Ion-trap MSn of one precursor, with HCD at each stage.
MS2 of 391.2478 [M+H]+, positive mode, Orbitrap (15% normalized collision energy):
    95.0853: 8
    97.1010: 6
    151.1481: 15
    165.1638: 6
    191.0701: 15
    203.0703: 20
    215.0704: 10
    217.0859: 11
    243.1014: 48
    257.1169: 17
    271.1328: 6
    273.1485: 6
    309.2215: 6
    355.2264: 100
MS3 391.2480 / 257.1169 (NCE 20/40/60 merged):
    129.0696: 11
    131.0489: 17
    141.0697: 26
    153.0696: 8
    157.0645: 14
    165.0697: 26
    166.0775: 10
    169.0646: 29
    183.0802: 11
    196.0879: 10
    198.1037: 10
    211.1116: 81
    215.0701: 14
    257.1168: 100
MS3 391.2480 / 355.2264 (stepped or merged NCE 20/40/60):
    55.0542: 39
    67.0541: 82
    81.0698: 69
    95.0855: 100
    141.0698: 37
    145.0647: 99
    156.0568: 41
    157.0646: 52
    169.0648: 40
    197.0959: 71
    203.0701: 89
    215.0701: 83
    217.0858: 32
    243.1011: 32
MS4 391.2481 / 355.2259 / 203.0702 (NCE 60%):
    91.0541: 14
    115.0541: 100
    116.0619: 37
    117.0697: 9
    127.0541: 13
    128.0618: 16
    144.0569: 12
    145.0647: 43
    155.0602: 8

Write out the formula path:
C23H35O5+, minus C7H18O2 gives C16H17O3+
C23H35O5+, minus H4O2 gives C23H31O3+, minus C11H20 gives C12H11O3+
Formula: C23H34O5
Name: Treprostinil
Smiles: CCCCCC(O)CCC1C(O)CC2Cc3c(cccc3OCC(=O)O)CC21
